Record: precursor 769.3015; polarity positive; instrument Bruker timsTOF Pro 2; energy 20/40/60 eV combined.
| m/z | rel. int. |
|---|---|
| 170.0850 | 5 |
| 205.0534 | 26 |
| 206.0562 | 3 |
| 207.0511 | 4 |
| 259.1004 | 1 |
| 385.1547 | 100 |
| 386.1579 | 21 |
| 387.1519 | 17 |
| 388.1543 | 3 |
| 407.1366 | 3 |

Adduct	[2M+H]+
Formula	C19H21ClN6O
Groups	amide; benzene ring; pyrazole; aryl chloride
Smiles	Cn1cnc(C(=O)N2Cc3cnn(-c4ccccc4Cl)c3CC(C)(C)C2)n1
